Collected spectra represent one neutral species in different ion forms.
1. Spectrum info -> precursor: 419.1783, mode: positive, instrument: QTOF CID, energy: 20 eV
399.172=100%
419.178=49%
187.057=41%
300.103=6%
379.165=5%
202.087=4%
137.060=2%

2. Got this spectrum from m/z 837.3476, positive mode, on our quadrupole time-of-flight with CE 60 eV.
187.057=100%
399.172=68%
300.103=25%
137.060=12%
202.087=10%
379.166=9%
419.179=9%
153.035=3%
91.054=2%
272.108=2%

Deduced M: 418.1710 from 419.1783 as [M+H]+, 418.1702 from 837.3476 as [2M+H]+.
formula	C22H24F2N2O4
fragments	from the [M+H]+ precursor, 399.172 C22H24FN2O4+, 379.165 C22H23N2O4+, 300.103 C17H15FNO3+, 202.087 C12H12NO2+, 187.057 C9H9F2O2+
smiles	COc1cc(CN(C)C(=O)c2ccc(CN3CCCC3=O)cc2)ccc1OC(F)F
name	N-{[4-(difluoromethoxy)-3-methoxyphenyl]methyl}-N-methyl-4-[(2-oxopyrrolidin-1-yl)methyl]benzamide
